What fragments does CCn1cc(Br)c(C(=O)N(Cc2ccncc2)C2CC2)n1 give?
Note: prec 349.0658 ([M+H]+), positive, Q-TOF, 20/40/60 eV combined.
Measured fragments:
ABUNDANT: m/z 93.0577 [C6H7N+]; 106.0656; 148.1002 [C9H12N2+]; 349.0666 [C15H18BrN4O+]
LESS ABUNDANT: m/z 79.0416 [C5H5N+]; 80.0496 [C5H6N+]; 107.0608 [C6H7N2+]; 119.0608 [C7H7N2+]; 120.0811; 132.0814 [C9H10N+]; 133.0767 [C8H9N2+]; 147.0923 [C9H11N2+]; 172.9348 [C4H2BrN2O+]; 200.9661 [C6H6BrN2O+]
